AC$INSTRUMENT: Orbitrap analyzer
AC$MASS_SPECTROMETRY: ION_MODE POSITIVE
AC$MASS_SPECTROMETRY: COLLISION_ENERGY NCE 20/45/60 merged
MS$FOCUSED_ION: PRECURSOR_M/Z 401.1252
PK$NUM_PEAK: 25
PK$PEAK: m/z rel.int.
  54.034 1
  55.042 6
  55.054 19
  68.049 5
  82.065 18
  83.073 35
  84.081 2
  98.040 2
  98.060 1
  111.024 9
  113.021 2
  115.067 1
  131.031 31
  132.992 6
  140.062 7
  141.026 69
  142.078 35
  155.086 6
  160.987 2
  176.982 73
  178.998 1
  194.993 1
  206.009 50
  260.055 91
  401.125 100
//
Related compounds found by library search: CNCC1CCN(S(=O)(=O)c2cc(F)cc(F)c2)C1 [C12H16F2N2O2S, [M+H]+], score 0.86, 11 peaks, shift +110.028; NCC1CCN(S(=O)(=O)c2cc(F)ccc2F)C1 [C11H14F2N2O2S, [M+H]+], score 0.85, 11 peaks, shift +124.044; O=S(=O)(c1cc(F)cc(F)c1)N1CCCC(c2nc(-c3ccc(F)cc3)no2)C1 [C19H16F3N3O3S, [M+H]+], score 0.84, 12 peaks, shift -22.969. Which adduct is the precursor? [M+H]+. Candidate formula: C17H19F3N4O2S. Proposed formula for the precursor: C17H20F3N4O2S+. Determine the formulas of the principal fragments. 260.055 C11H12F2NO2S+, 206.009 C7H6F2NO2S+, 176.982 C6H3F2O2S+, 142.078 C6H9FN3+, 83.073 C5H9N+. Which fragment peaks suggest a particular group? 84.081 = tetrahydropyridinium (piperidine type). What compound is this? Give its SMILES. Cc1ncnc(N(C)C2CCCN(S(=O)(=O)c3cc(F)cc(F)c3)C2)c1F.
